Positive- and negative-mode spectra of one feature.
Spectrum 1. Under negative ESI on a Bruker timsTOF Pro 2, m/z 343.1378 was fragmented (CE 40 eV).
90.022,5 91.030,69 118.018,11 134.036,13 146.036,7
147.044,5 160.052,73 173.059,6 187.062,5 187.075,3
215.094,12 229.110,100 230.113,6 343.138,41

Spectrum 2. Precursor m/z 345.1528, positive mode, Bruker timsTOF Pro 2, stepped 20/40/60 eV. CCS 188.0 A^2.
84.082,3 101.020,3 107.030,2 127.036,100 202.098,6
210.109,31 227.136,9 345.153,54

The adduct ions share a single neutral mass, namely 344.1451 from 343.1378 as [M-H]-, 344.1455 from 345.1528 as [M+H]+.
1. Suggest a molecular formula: C18H18F2N4O
2. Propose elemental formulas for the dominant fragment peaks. from the [M+H]+ precursor, 227.136 C12H17F2N2+, 210.109 C12H14F2N+, 202.098 C11H12N3O+, 127.036 C7H5F2+, 84.082 C5H10N+
3. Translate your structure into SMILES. C1CCC(NC(=O)c2cc(C#N)c[nH]2)CN1Cc1c(F)cccc1F
